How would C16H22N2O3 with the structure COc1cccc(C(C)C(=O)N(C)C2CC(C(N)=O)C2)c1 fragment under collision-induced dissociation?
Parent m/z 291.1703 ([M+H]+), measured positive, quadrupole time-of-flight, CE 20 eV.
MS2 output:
112.0762 [100%] C6H10NO+
129.1029 [17%] C6H13N2O+
135.0814 [46%] C9H11O+
163.0771 [3%] C10H11O2+
274.1438 [25%] C16H20NO3+
291.1710 [3%] C16H23N2O3+
